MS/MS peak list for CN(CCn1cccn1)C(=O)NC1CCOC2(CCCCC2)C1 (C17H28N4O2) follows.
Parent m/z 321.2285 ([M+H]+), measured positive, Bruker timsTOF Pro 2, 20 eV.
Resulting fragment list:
  126.103[1000] C6H12N3+
  153.128[25] C10H17O+
  157.098[35] C7H13N2O2+
  169.109[62] C7H13N4O+
  253.192[203] C14H25N2O2+
  321.229[68] C17H29N4O2+
Ion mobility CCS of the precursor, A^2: 184.4
